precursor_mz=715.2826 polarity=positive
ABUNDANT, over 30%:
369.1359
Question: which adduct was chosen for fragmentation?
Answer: [2M+Na]+
Question: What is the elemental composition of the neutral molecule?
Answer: C17H22N4O2S
Question: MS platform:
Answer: Bruker timsTOF Pro 2
Question: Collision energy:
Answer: 40 eV
Question: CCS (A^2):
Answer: 255.6
